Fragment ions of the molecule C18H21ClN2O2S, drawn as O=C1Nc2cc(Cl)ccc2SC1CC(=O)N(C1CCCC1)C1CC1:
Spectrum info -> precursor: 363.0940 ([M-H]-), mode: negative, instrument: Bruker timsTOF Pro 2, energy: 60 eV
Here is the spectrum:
Big peaks, 30-100%: 157.9838, 167.9684
Mid-size peaks, 5-30%: 131.9914, 156.9765, 183.9631
Small peaks, 0-5%: 122.0074, 147.9878, 193.9831
